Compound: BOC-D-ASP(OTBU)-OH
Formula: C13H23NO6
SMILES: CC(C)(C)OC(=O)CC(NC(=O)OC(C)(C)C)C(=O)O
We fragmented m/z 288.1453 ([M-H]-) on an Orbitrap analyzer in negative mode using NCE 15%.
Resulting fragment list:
* 171.0652,100
* 214.0711,22 [C9H12NO5-]
* 96.9925,12 [C4HO3-]
